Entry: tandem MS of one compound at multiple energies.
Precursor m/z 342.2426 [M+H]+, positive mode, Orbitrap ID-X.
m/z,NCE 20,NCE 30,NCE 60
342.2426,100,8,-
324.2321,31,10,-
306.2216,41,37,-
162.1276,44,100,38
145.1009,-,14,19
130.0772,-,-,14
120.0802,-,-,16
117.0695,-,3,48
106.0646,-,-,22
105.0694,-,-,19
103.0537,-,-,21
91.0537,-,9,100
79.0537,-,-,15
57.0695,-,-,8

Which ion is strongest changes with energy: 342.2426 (C22H32NO2+) at the low end, 91.0537 (C7H7+) at the high end.
- Major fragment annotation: 324.2321 C22H30NO+; 306.2216 C22H28N+; 162.1276 C11H16N+; 145.1009 C11H13+; 130.0772 C10H10+; 120.0802 C8H10N+; 117.0695 C9H9+; 106.0646 C7H8N+
- Which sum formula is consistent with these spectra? C22H31NO2
- SMILES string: c1cccc(C(O)C(CCC)NC(CCC)C(O)c2ccccc2)c1
